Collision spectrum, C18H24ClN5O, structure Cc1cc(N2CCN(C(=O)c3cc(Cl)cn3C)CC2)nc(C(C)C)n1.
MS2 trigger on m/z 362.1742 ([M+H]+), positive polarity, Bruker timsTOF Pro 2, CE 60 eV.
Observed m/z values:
78.0339 11
86.9998 10
114.0110 19
136.1004 8
137.1081 6
142.0061 100
162.1035 9
164.1185 13
178.1342 15
211.0637 8
221.1769 10
